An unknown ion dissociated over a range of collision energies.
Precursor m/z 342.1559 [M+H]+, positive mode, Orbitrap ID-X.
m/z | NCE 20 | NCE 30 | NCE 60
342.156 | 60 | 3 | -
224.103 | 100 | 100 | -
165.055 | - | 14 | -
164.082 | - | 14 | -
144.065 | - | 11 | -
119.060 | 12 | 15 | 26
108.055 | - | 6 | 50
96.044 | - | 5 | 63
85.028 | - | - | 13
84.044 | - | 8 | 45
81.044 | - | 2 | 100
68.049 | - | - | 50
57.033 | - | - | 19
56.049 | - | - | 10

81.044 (C4H5N2+) becomes the base peak at high energy, while 224.103 (C10H14N3O3+) holds that role at low energy.
- Main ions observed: 224.103 C10H14N3O3+; 164.082 C8H10N3O+; 144.065 C6H10NO3+; 119.060 C7H7N2+; 108.055 C5H6N3+; 96.044 C5H6NO+; 85.028 C4H5O2+; 84.044 C4H6NO+
- what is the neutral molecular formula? C17H19N5O3
- SMILES: COC(=O)C(C)(Cn1cnc2ccccc21)NC(=O)Cn1cccn1
